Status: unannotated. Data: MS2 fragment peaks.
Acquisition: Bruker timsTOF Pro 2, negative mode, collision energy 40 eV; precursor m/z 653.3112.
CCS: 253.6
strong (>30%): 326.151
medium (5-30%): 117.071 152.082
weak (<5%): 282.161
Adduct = [2M-H]-
Formula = C18H21N3O3
Smiles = Cc1nn(C)c(C)c1C(=O)N1CC(C(=O)O)C(c2ccccc2)C1
Name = rac-(3R,4R)-4-phenyl-1-(1,3,5-trimethyl-1H-pyrazole-4-carbonyl)pyrrolidine-3-carboxylic acid
